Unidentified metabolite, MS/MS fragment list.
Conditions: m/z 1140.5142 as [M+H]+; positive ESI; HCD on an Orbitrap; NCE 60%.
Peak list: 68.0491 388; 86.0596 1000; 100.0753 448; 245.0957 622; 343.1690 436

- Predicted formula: C58H73N7O17
- Molecule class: Carboxylic acids and derivatives / Amino acids, peptides, and analogues
- SMILES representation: CCCCCOc1ccc(-c2ccc(-c3ccc(C(=O)NC4CC(O)C(O)NC(=O)C5C(O)C(C)CN5C(=O)C(C(C)O)NC(=O)C(C(O)C(O)c5ccc(O)cc5)NC(=O)C5CC(O)CN5C(=O)C(C(C)O)NC4=O)cc3)cc2)cc1
- Name: Anidulafungin
